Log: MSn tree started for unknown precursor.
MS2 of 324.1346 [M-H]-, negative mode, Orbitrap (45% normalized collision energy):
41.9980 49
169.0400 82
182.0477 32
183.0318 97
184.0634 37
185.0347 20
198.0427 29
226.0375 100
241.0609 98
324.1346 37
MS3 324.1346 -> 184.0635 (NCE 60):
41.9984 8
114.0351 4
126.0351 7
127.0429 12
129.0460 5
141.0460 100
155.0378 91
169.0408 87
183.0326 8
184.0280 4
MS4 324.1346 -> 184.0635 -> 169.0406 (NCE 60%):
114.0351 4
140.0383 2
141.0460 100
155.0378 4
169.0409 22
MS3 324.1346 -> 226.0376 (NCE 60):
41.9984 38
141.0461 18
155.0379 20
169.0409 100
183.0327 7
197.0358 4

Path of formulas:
C18H18N3O3- -(C7H10NO2)-> C11H8N2O- -(CH3)-> C10H5N2O-
Q: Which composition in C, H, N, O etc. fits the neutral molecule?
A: C18H19N3O3
Q: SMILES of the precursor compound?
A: CC(C)(C)c1cc(NC(=O)c2ccnc3ccc(OC)cc23)on1
Q: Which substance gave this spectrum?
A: N-(3-tert-butyl-1,2-oxazol-5-yl)-6-methoxyquinoline-4-carboxamide
